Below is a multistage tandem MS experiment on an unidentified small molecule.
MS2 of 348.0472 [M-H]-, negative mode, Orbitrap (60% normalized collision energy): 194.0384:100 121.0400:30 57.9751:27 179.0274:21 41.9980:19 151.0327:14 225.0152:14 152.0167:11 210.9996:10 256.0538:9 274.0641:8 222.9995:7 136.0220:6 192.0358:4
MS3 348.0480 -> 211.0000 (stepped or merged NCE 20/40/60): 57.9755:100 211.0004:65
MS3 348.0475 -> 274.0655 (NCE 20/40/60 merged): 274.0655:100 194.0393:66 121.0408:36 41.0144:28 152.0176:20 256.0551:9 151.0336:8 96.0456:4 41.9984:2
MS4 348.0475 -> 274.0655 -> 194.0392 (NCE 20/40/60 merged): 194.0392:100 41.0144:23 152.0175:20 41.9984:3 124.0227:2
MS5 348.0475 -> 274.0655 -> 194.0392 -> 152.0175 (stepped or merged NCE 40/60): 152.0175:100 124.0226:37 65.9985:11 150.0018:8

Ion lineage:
C15H14N3O3S2- -(C7H7NO2)-> C8H7N2OS2-
1. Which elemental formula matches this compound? C15H15N3O3S2
2. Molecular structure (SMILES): Cc1sc2nc(SCC(=O)NCc3ccco3)[nH]c(=O)c2c1C
3. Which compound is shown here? 2-[(5,6-dimethyl-4-oxo-3,4-dihydrothieno[2,3-d]pyrimidin-2-yl)sulfanyl]-N-(2-furylmethyl)acetamide
